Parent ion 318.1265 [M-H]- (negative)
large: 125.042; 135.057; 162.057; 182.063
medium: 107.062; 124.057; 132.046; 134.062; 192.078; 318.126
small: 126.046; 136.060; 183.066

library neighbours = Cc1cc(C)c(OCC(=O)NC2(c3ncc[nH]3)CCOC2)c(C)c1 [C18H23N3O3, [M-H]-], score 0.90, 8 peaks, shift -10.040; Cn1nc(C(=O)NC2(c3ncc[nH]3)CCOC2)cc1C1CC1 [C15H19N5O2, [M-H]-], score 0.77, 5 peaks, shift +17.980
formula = C16H18FN3O3
fragments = 182.063 C9H9FNO2-; 135.057 C7H7N2O-; 132.046 C8H6NO-; 125.042 C7H6FO-; 124.057 C7H7FN-; 107.062 C6H7N2-
groups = amide, benzene ring, imidazole, aryl fluoride
smiles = c1(OCC(=O)NC2(c3ncc[nH]3)CCOC2)cc(C)ccc1F
instrument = Bruker timsTOF Pro 2
collision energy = 20 eV
ccs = 170.8
